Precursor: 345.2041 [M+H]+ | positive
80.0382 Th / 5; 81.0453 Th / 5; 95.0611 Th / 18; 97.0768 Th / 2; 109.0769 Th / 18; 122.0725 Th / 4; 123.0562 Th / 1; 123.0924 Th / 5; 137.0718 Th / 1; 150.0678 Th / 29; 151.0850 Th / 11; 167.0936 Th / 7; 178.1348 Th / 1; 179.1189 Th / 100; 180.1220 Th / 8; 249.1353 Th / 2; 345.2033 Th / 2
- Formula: C17H24N6O2
- Annotate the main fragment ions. 179.1189 C10H15N2O+; 167.0936 C7H11N4O+; 151.0850 C8H11N2O+; 150.0678 C7H8N3O+; 123.0924 C7H11N2+; 109.0769 C6H9N2+; 95.0611 C5H7N2+; 80.0382 C4H4N2+
- What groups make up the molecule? amide; pyrazole
- Connectivity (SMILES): CCn1cc(C2OCCCC2NC(=O)c2cnc(N(C)C)cn2)cn1
- Instrument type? Bruker timsTOF Pro 2
- Which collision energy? stepped 20/40/60 eV
- CCS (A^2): 188.6
